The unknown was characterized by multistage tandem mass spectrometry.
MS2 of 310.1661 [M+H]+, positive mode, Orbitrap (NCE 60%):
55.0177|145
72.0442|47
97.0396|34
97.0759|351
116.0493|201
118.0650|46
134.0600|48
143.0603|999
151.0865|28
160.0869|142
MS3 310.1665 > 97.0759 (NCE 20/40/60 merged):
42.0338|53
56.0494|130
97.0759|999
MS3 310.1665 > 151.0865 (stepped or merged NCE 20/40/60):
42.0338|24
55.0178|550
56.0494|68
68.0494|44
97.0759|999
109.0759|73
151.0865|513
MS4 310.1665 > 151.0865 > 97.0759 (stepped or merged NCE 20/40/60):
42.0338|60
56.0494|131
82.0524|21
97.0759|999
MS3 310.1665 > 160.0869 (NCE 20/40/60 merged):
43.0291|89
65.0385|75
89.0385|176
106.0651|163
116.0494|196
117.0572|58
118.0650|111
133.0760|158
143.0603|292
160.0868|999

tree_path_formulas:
C17H20N5O+ -(C12H11N3O)-> C5H9N2+
C17H20N5O+ -(C9H9N3)-> C8H11N2O+ -(C3H2O)-> C5H9N2+
C17H20N5O+ -(C8H10N2O)-> C9H10N3+
formula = C17H19N5O
smiles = Cc1cc(C)n(CCC(=O)NN=Cc2c[nH]c3ccccc23)n1
